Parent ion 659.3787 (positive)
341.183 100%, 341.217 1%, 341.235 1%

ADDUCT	[2M+Na]+
NEUTRAL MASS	318.1943
FORMULA	C18H26N2O3
PRECURSOR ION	C36H52N4NaO6+
RDBE	7
INSTRUMENT	Bruker timsTOF Pro 2
COLLISION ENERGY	20 eV
CCS	263.7
